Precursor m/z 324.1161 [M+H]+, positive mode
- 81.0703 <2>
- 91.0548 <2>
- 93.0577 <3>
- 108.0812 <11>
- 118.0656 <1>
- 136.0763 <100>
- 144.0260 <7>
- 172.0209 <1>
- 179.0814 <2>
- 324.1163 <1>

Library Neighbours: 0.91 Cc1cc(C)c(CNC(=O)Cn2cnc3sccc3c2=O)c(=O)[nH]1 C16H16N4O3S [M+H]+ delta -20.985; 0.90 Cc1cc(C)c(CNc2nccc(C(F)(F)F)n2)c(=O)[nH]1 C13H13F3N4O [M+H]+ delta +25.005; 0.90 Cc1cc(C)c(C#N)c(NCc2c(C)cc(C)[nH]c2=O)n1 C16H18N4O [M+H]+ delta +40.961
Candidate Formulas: C8H15F2N9OS (0.0 ppm), C9H21Cl2F2N5O (-0.9 ppm), C15H15F2N3O3 (+2.1 ppm); 55 CHNOPSFCl formulas within 10 ppm
Formula: C15H15F2N3O3
Smiles: C(NC(=O)c1ccc(OC(F)F)cn1)c1[nH]cc(C)c(=O)c1C
Instrument: Bruker timsTOF Pro 2
Collision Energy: 40 eV
Ccs: 175.9
